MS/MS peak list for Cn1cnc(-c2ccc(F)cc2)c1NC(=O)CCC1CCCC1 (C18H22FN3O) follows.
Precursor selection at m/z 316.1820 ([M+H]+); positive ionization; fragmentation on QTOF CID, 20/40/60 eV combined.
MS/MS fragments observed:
79.054 8
124.056 13
134.040 7
151.067 7
165.083 5
191.085 5
192.094 45
316.183 100
